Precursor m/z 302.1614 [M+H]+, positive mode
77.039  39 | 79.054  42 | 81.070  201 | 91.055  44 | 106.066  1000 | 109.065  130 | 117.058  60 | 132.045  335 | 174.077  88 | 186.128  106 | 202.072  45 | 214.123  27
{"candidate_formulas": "C15H19N5O2 (+0.8 ppm), C11H24FNO7 (+1.5 ppm), C9H21F2N5O4 (-6.8 ppm), C8H24FN7S2 (+7.5 ppm), C8H24N5O5P (+8.7 ppm); 23 CHNOPSFCl formulas within 10 ppm", "formula": "C15H19N5O2", "fragments": "202.072 C9H8N5O+; 186.128 C13H16N+; 174.077 C8H8N5+; 132.045 C8H6NO+; 117.058 C8H7N+; 109.065 C7H9O+; 106.066 C7H8N+; 81.070 C6H9+", "diagnostic_ions": "91.055 = benzyl/tropylium; 77.039 = phenyl", "smiles": "C1(O)(C(=O)Nc2ccc(Cc3nnn[nH]3)cc2)CCCCC1", "instrument": "Bruker timsTOF Pro 2", "collision_energy": "40 eV", "ccs": "179.0"}
